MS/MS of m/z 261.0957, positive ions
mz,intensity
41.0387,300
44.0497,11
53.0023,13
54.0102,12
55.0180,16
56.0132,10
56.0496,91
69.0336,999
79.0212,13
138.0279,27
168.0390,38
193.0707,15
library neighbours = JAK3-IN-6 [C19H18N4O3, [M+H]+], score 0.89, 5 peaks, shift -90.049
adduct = [M+H]+
formula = C10H11F3N4O
smiles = O=C(C1CC1)N1CCn2c(nnc2C(F)(F)F)C1
instrument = Orbitrap ID-X
collision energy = NCE 60
